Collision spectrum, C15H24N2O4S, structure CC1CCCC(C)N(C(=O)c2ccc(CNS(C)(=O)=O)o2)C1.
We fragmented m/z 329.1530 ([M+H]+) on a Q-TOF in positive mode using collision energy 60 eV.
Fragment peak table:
79.018(2) C5H3O+,81.034(48) C5H5O+,
81.070(2) C6H9+,94.029(15) C5H4NO+,
95.013(37) C5H3O2+,96.044(4) C5H6NO+,
105.070(3),108.021(4) C6H4O2+,
109.029(8) C6H5O2+,122.024(100) C6H4NO2+,
124.040(3) C6H6NO2+,152.063(3)
Collision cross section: 174.6
